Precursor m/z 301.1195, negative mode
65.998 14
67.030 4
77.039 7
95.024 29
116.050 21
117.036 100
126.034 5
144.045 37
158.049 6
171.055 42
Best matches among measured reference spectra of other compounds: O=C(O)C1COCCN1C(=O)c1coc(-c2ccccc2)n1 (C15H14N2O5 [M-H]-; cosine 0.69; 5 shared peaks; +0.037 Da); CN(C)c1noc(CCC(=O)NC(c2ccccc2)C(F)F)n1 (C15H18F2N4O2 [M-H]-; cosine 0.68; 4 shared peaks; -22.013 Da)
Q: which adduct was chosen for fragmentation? [M-H]-
Calc. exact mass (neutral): 302.1267
Elemental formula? C16H18N2O4
Main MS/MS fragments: 171.055 C10H7N2O-, 144.045 C9H6NO-, 116.050 C8H6N-, 95.024 C4H3N2O-, 65.998 C3NO-
Elucidated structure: CC(C)(C)C(NC(=O)c1coc(-c2ccccc2)n1)C(=O)O
MS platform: Bruker timsTOF Pro 2
Collision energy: 60 eV
CCS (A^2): 180.6
